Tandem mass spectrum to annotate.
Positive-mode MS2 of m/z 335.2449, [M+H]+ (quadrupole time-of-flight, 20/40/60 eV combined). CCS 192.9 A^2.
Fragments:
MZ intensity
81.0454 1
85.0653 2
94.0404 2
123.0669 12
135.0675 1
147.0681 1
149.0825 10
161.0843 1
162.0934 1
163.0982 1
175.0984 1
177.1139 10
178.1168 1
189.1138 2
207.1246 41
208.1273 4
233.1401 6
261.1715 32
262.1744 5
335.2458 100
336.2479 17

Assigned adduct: [M+H]+. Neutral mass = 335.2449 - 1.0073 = 334.2376 Da.
Candidates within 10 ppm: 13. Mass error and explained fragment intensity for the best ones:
C18H30N4O2 +2.2 ppm, 82%
C16H35N2O3P -2.7 ppm, 82%
C17H35ClN2O2 -3.2 ppm, 82%
Tie-break: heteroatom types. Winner C18H30N4O2 (+2.2 ppm, RDBE 6); runner-up C16H35N2O3P needs more element kinds.
Peak-by-peak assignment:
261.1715 C14H21N4O+, loss of C4H10O
207.1246 C10H15N4O+, loss of C8H16O
177.1139 C9H13N4+, loss of C9H18O2
149.0825 C7H9N4+, loss of C11H22O2
123.0669 C5H7N4+, loss of C13H24O2
Q: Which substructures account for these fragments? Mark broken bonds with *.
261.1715 *C1CCN(c2nccc(NC3CCCOC3)n2)CC1
177.1139 *Nc1ccnc(N2CCC(*)CC2)n1
Formula C18H30N4O2 - structure CC(C)COC1CCN(c2nccc(NC3CCCOC3)n2)CC1.
